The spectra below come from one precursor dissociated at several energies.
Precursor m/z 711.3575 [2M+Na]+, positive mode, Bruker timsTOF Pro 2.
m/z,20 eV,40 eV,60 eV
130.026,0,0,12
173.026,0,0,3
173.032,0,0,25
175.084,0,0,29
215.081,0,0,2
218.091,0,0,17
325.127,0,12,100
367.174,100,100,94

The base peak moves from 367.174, C18H24N4NaO3+, at the lowest energy to 325.127, C15H18N4NaO3+, at the highest.
1. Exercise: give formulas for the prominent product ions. 367.174 C18H24N4NaO3+, 325.127 C15H18N4NaO3+, 218.091 C9H13N3NaO2+, 175.084 C8H12N2NaO+, 173.032 C7H6N2NaO2+, 130.026 C6H5NNaO+
2. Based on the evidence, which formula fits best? C18H24N4O3
3. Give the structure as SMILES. Cc1cc(C2CCCN2C(=O)NCc2cccnc2OC(C)C)on1
